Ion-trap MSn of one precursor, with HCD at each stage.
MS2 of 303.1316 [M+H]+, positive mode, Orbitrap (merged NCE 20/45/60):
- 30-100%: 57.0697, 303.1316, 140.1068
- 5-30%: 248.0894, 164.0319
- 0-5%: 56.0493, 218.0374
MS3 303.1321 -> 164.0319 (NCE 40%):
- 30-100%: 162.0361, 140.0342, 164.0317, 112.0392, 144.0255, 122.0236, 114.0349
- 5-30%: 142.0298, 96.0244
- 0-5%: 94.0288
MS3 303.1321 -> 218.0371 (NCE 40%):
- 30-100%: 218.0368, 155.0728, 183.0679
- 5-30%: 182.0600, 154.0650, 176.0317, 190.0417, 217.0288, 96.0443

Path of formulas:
C14H18F3N2O2+ -(C8H13NO)-> C6H5F3NO+
- What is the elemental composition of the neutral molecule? C14H17F3N2O2
- Tentative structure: CC(C)(C)C(=O)N1CC(Oc2ccnc(C(F)(F)F)c2)C1
